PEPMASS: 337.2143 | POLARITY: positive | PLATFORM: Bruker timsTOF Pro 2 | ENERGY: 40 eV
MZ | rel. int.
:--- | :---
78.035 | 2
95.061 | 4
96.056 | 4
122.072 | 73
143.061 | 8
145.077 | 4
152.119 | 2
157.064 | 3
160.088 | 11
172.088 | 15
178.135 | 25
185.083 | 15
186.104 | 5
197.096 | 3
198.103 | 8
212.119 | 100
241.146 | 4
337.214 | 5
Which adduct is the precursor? [M+H]+. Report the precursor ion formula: C19H25N6+. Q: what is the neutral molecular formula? C19H24N6. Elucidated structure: C1(c2nncn2CC(C)C)CCCN1c1ncnc2c(C)cccc12.
